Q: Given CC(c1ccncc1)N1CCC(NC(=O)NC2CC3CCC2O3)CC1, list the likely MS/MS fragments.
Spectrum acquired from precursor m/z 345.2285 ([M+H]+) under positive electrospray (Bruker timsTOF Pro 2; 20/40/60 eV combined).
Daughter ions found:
short, up to 5%:
70.066 [C4H8N+] / 77.039 [C6H5+] / 78.034 [C5H4N+] / 79.055 [C6H7+] / 94.065 [C6H8N+] / 110.097 [C7H12N+] / 206.166 [C12H20N3+] / 266.187 [C14H24N3O2+]
medium, 5 to 30%:
80.050 [C5H6N+] / 84.081 [C5H10N+] / 127.087 [C6H11N2O+] / 153.103 [C8H13N2O+] / 189.139 [C12H17N2+]
tall, over 30%:
106.066 [C7H8N+] / 232.145 [C13H18N3O+] / 345.229 [C19H29N4O2+]
CCS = 188.4
